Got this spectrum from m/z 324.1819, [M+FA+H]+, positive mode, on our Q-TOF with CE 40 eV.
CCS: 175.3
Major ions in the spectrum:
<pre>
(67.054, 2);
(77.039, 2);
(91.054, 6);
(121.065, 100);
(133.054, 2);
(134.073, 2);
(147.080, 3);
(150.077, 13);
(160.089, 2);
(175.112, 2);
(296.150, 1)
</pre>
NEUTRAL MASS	277.1678
FORMULA	C16H23NO3
PRECURSOR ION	C17H26NO5+
SMILES	COc1ccc(C2CC(C)N(CCCC(=O)O)C2)cc1
